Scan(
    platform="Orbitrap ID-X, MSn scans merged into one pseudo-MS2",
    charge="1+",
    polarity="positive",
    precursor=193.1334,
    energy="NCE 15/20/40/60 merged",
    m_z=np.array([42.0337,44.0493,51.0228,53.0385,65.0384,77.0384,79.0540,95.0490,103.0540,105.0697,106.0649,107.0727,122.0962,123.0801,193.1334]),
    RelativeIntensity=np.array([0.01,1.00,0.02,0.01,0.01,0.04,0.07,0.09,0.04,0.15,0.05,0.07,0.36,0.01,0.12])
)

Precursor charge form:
[M+H]+
Formula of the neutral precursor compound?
C11H16N2O
Compound:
tocainide
Suggested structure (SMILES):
c1ccc(C)c(NC(=O)C(C)N)c1C
